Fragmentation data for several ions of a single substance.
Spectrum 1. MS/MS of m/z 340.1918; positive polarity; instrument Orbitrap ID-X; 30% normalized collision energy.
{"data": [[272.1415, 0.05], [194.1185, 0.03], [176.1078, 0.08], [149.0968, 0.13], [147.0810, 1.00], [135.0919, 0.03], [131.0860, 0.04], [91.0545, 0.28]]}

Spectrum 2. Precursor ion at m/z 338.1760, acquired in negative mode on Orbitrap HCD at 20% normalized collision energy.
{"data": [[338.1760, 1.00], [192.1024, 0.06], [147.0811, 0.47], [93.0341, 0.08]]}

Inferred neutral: 339.1845 from 340.1918 as [M+H]+, 339.1833 from 338.1760 as [M-H]-
{"formula": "C21H25NO3", "fragments": "from the [M+H]+ precursor, 176.1078 C11H14NO+, 149.0968 C10H13O+, 147.0810 C10H11O+, 131.0860 C10H11+, 91.0545 C7H7+", "smiles": "CC(O)(CCc1ccccc1)C(=O)NC1CCCOc2ccccc21"}
